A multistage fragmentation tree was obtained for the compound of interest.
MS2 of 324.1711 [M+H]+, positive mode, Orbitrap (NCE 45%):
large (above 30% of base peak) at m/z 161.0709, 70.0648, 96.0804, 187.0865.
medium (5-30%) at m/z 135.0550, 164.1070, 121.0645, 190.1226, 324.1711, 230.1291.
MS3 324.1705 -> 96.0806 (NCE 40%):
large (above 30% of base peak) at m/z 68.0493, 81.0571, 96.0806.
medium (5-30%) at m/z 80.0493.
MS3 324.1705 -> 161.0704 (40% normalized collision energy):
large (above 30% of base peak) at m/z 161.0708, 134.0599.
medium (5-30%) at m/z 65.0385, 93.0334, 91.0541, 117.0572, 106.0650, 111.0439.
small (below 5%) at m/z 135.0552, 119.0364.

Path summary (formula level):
C19H22N3O2+ -(C13H12N2O2)-> C6H10N+
C19H22N3O2+ -(C10H13NO)-> C9H9N2O+
formula	C19H21N3O2
name	2-[4-(2-Phenoxyethyl)piperazin-1-yl]-1,3-benzoxazole
smiles	c1ccc(OCCN2CCN(c3nc4ccccc4o3)CC2)cc1
